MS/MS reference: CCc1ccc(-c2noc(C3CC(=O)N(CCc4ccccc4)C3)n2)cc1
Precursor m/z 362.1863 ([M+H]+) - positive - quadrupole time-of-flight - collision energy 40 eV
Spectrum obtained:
188.108 9 C12H14NO+
170.097 2 C12H12N+
147.093 9 C9H11N2+
134.097 7 C9H12N+
130.066 4 C9H8N+
117.071 3 C9H9+
105.071 100 C8H9+
103.055 5 C8H7+
79.055 4 C6H7+
77.040 3 C6H5+
CCS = 190.6
